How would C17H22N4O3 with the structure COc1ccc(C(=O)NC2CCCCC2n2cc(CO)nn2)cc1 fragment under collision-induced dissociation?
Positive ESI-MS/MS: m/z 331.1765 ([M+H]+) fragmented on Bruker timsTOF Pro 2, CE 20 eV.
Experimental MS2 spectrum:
large, above 30% of base peak: 232.134 [C14H18NO2+]
medium, 5-30%: 135.044 [C8H7O2+], 152.071 [C8H10NO2+]
small, below 5%: 257.165, 134.097 [C9H12N+], 242.154, 331.177 [C17H23N4O3+]
